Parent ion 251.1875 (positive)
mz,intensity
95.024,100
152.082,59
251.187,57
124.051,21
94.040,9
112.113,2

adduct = [M+H]+
formula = C13H22N4O
groups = amide, tertiary amine, piperidine, pyrazole
smiles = CC1CCCN(CCCNC(=O)c2cc[nH]n2)C1
instrument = Bruker timsTOF Pro 2
collision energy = 20/40/60 eV combined
ccs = 157.0
